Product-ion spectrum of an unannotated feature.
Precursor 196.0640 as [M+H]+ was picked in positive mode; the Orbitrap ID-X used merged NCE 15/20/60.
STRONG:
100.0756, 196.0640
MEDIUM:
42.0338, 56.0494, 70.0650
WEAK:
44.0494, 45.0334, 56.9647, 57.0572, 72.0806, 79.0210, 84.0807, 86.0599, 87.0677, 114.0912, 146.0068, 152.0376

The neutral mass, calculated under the [M+H]+ assumption, is 196.0640 - 1.0073 = 195.0567 Da.
Q: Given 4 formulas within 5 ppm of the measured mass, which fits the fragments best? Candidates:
C6H13NO4S +1.0 ppm, 97%
C9H10ClN3 +2.0 ppm, 43%
C5H11FN3O2P -2.9 ppm, 93%
C6H11ClFN3O -3.8 ppm, 94%
m/z 152.0376 unexplained by C6H11ClFN3O; explained by C6H13NO4S as C4H10NO3S+.
We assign C6H13NO4S, which fits the MS/MS peaks best (+1.0 ppm; RDBE = 1).
Major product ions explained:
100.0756 C5H10NO+, loss of CH4O3S; methylene-morpholinium
70.0650 C4H8N+, loss of C2H6O4S
57.0572 C3H7N+, loss of C3H7O4S
56.0494 C3H6N+, loss of C3H8O4S
42.0338 C2H4N+, loss of C4H10O4S
These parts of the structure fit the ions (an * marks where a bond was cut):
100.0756 *CN1CCOCC1
So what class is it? Organoheterocyclic compounds > Oxazinanes > Morpholines
The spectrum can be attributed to MES, C6H13NO4S, O=S(=O)(O)CCN1CCOCC1.
